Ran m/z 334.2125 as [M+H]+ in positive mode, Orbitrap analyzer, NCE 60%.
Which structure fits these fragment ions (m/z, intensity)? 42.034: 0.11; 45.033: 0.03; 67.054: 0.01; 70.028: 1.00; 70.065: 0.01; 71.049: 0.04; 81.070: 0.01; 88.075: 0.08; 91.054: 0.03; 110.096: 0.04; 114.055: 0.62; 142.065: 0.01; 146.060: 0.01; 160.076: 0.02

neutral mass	333.2052
precursor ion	C18H28N3O3+
fragments	114.055 C5H8NO2+; 88.075 C4H10NO+; 71.049 C4H7O+; 70.028 C3H4NO+; 42.034 C2H4N+
diagnostic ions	91.054 = benzyl/tropylium
formula	C18H27N3O3
rdbe	7
groups	tertiary amine; urea; benzene ring; morpholine
smiles	Cc1cccc(C(CNC(=O)N2CCOCC2)N2CCOCC2)c1
